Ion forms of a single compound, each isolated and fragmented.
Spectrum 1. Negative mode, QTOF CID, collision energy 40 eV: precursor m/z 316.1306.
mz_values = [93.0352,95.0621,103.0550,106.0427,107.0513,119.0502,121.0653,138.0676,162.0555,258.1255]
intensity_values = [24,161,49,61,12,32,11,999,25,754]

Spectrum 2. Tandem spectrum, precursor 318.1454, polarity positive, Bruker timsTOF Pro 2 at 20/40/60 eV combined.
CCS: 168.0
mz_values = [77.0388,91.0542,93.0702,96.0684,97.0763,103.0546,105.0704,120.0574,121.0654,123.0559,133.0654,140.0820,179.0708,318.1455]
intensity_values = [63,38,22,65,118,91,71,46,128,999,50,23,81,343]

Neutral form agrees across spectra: 317.1379 from 316.1306 as [M-H]-; 317.1381 from 318.1454 as [M+H]+.
Anyone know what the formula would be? C16H19N3O4. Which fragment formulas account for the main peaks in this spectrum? from the [M+H]+ precursor, 179.0708 C10H11O3+; 123.0559 C6H7N2O+; 121.0654 C8H9O+; 103.0546 C8H7+; 97.0763 C5H9N2+. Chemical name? 2-(4-{2-[(1,5-dimethyl-1H-pyrazol-4-yl)formamido]ethyl}phenoxy)acetic acid. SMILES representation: C(Oc1ccc(CCNC(=O)c2cnn(C)c2C)cc1)C(=O)O.
